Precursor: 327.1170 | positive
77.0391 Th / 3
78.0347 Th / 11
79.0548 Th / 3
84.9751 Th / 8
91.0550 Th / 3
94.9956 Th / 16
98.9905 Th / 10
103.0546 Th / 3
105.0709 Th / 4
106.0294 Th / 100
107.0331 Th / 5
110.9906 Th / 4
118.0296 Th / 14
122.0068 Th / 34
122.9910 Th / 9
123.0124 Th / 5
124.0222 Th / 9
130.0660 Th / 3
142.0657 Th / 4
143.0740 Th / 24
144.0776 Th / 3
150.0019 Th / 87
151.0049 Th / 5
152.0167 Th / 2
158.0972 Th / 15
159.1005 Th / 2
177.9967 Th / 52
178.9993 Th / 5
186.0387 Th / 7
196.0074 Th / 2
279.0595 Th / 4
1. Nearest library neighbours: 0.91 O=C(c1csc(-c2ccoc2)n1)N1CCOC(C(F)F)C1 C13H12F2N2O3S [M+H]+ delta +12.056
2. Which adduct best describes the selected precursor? [M+H]+
3. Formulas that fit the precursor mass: C18H18N2O2S (+2.5 ppm), C10H14N8O5 (+3.1 ppm), C12H21Cl2FN4O (+6.4 ppm), C11H21ClFN4O2P (+6.9 ppm); 66 CHNOPSFCl formulas within 10 ppm
4. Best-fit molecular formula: C18H18N2O2S
5. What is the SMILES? CCc1cccc(CC)c1NC(=O)c1csc(-c2ccoc2)n1
6. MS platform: Bruker timsTOF Pro 2
7. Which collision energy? 60 eV
8. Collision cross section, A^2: 177.4
